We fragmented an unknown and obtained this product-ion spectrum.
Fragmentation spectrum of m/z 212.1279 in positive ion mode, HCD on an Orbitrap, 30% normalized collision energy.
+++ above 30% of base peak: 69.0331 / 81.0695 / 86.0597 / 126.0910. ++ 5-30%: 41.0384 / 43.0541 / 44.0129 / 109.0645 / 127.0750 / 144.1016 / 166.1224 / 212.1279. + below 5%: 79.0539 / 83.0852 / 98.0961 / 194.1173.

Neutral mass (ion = [M+H]+): 212.1279 - 1.0073 = 211.1206 Da.
Searched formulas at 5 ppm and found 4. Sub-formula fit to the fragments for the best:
C9H19F2NS 0.0 ppm, 6%
C11H17NO3 -1.0 ppm, 100%
C5H18N5O2P +3.8 ppm, 34%
Since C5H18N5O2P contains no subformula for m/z 81.0695, and C11H17NO3 yields C6H9+, the latter is preferred.
Best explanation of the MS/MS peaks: C11H17NO3 (-1.0 ppm, RDBE 4).
Peak-by-peak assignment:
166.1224 C10H16NO+, loss of formic acid (or H2O + CO) (CH2O2)
126.0910 C7H12NO+, loss of C4H6O2
86.0597 C4H8NO+, loss of C7H10O2
81.0695 C6H9+, loss of C5H9NO3
69.0331 C4H5O+, loss of C7H13NO2
Q: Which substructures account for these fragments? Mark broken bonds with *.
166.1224 *C1CCC(NC(=O)C2CC2)CC1
86.0597 *NC(=O)C1CC1
81.0695 *C1CCC(*)CC1
69.0331 *C(=O)C1CC1
The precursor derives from 4-cyclopropaneamidocyclohexane-1-carboxylic acid (C11H17NO3), SMILES O=C(O)C1CCC(NC(=O)C2CC2)CC1.
